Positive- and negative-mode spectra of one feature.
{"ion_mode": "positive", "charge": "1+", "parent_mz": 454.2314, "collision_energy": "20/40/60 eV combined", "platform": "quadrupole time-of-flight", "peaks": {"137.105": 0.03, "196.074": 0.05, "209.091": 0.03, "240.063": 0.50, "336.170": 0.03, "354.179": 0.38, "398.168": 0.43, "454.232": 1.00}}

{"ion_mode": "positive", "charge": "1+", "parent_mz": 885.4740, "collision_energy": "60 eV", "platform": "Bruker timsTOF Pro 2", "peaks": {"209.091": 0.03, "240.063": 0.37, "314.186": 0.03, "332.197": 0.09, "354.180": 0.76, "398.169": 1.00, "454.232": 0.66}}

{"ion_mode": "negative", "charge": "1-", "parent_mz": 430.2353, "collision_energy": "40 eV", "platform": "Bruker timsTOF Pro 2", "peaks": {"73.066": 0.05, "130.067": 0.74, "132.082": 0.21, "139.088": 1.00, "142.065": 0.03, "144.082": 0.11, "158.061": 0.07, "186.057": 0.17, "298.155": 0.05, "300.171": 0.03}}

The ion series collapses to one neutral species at 431.2422 from 454.2314 as [M+Na]+, 431.2424 from 885.4740 as [2M+Na]+, 431.2426 from 430.2353 as [M-H]-.
Formula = C23H33N3O5
Fragments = from the [2M+Na]+ precursor, 454.232 C23H33N3NaO5+, 398.169 C19H25N3NaO5+, 354.180 C18H25N3NaO3+, 332.197 C18H26N3O3+, 240.063 C12H11NNaO3+
Smiles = O=C(OC(C)(C)C)N1CCCCC1CNC(=O)C(=O)N1CCc2ccccc2C1CO
